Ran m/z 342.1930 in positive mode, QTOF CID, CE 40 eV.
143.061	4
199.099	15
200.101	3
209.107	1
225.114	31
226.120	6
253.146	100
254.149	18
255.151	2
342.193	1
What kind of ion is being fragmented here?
[M+H]+
Molecular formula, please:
C18H23N5O2
Which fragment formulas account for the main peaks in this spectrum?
253.146 C15H17N4+, 225.114 C13H13N4+, 199.099 C11H11N4+, 143.061 C9H7N2+
What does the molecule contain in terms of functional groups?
aniline nitrogen, carbamate, benzene ring, piperidine, pyrimidine
Structure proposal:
N(c1ccccc1)c1cc(N2CCCC(OC(=O)N(C)C)C2)ncn1
Proposed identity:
1-[6-(phenylamino)pyrimidin-4-yl]piperidin-3-yl N,N-dimethylcarbamate
